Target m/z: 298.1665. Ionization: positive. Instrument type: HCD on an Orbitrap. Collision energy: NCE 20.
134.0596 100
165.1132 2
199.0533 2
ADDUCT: [M+H]+
NEUTRAL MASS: 297.1590
FORMULA: C16H19N5O
FRAGMENTS: 134.0596 C8H8NO+
GROUPS: amide; aniline nitrogen; benzene ring; piperazine
SMILES: CNc1ccccc1C(=O)N1CCN(c2cnccn2)CC1
